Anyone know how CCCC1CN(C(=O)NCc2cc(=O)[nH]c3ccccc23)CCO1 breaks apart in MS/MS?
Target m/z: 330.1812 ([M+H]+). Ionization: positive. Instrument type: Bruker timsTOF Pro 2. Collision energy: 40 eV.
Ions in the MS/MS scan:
LARGE (30-100%)	201.0664, 130.1230
MEDIUM (5-30%)	183.0559, 158.0610, 130.0657, 112.1128, 86.0960, 74.0600, 70.0287, 69.0697
SMALL (0-5%)	173.0718, 140.0493
Ion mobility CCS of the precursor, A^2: 184.7
